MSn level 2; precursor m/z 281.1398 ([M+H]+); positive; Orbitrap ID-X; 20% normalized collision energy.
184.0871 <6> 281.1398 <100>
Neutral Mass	280.1324
Formula	C16H16N4O
Groups	benzene ring, pyrazole, pyrimidine
Smiles	n1(-c2ccc(Oc3cc(CC)nc(C)n3)cc2)cccn1
